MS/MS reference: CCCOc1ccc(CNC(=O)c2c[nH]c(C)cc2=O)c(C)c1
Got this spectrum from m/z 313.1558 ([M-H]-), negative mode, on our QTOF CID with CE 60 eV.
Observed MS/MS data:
- S over 30%: 108.045; 134.061
- M 5 to 30%: 107.037; 107.049; 120.045; 132.045; 133.041
- W up to 5%: 151.051
CCS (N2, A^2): 200.2
